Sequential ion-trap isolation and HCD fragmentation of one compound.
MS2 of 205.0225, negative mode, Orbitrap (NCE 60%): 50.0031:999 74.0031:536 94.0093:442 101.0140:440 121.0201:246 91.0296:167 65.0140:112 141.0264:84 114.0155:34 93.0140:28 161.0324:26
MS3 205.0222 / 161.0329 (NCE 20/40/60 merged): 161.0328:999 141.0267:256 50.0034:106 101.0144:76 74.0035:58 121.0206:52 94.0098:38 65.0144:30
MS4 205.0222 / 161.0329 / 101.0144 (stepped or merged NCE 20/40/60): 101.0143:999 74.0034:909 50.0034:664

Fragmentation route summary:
C7H4F3N2O2-, minus CO2 gives C6H4F3N2-, minus F3H3 gives C6HN2-
Question: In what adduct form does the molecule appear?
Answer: [M-H]-
Question: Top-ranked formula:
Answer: C7H5F3N2O2
Question: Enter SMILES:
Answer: Nc1ccc(C(F)(F)F)nc1C(=O)O
Question: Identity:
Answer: 3-Amino-6-(trifluoromethyl)picolinic acid
